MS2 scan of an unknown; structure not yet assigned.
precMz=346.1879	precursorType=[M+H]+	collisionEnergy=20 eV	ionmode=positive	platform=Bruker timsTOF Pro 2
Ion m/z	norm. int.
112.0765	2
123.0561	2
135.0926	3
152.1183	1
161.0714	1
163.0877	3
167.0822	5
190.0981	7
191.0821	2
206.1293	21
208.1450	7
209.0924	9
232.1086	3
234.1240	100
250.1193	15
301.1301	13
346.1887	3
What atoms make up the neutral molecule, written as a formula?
C17H23N5O3
Any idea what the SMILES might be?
CCN1C(=O)CC(C(=O)Nc2c(C)noc2C)C1c1cnn(C)c1C
